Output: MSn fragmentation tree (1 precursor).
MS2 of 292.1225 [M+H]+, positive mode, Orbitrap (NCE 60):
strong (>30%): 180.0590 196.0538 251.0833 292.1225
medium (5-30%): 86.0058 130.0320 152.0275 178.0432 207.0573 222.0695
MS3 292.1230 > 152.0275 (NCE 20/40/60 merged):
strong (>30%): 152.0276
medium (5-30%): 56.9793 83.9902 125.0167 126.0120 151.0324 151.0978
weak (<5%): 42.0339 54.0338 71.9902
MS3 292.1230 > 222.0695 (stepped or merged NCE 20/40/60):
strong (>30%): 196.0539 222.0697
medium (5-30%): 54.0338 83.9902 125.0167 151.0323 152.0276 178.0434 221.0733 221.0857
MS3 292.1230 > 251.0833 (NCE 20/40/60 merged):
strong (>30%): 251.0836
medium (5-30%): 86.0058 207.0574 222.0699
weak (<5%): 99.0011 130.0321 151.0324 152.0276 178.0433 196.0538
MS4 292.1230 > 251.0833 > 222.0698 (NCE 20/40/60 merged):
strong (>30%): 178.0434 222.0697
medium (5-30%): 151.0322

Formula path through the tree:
C13H18N5OS+ -(C3H5)-> C10H13N5OS+ -(HN2)-> C10H12N3OS+
Which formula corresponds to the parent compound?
C13H17N5OS
Q: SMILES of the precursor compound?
c1sc(N2CCOCC2)nc1-c1nnc2n1CCCC2
